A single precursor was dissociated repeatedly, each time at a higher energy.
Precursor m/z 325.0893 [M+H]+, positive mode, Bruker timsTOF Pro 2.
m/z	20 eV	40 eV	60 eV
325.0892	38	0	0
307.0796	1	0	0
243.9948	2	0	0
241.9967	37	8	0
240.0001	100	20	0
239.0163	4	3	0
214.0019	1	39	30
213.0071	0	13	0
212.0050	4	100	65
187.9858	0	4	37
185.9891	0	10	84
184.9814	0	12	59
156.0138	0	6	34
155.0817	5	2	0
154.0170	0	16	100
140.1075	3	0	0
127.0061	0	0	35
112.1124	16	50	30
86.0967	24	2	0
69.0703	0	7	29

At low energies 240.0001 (C9H7ClN3OS+) dominates the spectrum; 154.0170 (C6H5ClN3+) does so at high energies.
{"fragments": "240.0001 C9H7ClN3OS+; 212.0050 C8H7ClN3S+; 185.9891 C6H5ClN3S+; 154.0170 C6H5ClN3+; 112.1124 C7H14N+; 86.0967 C5H12N+; 69.0703 C5H9+", "formula": "C14H17ClN4OS", "smiles": "Clc1cnc2nc(SC(C)C(=O)NC3CCCC3)[nH]c2c1"}
